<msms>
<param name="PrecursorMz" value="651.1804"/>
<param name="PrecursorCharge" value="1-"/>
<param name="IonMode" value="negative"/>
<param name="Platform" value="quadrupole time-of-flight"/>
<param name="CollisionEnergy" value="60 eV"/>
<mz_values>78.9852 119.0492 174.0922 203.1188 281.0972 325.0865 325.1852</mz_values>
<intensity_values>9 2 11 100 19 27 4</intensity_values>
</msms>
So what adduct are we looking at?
[2M-H]-
Neutral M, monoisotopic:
326.0936
What's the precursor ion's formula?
C28H35N4O10S2-
Give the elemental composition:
C14H18N2O5S
Double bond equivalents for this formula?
7
Proposed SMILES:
CS(=O)(=O)N1CCC(NC(=O)c2ccc(C(=O)O)cc2)CC1
